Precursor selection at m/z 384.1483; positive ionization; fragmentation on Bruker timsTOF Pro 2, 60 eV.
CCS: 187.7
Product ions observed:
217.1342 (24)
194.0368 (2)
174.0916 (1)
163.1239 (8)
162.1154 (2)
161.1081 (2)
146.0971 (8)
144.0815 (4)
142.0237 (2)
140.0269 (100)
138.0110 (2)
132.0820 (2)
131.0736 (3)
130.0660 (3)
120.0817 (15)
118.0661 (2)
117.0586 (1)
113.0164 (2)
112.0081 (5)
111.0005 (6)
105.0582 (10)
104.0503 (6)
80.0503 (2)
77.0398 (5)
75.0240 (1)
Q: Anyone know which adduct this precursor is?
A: [M+H]+
Q: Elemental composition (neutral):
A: C21H22ClN3O2
Q: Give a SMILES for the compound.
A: O=C(C1CC(=O)N(c2ccc(Cl)cc2)C1)N1CCC(c2ccncc2)CC1
Q: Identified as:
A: 1-(4-chlorophenyl)-4-[4-(pyridin-4-yl)piperidine-1-carbonyl]pyrrolidin-2-one
